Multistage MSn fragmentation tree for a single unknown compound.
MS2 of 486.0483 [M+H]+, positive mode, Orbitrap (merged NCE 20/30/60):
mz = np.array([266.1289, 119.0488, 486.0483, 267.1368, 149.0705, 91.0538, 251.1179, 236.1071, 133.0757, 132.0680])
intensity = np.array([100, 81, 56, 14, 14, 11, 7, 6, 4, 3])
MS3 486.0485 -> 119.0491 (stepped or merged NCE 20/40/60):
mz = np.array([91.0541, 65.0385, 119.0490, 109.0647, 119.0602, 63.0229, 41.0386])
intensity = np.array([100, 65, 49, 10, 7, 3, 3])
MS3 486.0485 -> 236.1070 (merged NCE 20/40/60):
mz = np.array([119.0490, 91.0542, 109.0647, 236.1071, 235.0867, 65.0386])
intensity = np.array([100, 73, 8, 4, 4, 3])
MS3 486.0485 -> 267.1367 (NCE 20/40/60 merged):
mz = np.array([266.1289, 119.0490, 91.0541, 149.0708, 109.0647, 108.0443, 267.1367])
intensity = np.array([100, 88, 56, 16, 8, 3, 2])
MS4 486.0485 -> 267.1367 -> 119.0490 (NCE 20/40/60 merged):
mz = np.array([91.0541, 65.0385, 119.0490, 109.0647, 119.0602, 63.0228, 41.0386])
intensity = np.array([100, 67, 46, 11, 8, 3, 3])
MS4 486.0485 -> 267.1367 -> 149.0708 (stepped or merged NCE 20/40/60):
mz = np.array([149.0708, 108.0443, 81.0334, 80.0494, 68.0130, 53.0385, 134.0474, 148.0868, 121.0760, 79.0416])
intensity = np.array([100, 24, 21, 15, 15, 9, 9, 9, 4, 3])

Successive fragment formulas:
C22H21BrN3O3S+ -(C14H14BrN3O2S)-> C8H7O+
C22H21BrN3O3S+ -(C6H7BrN2O2S)-> C16H14NO+
Formula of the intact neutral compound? C22H20BrN3O3S. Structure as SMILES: O=S(=O)(NN=C(C)c1ccc(NC(=O)c2ccccc2C)cc1)c1ccc(Br)cc1.
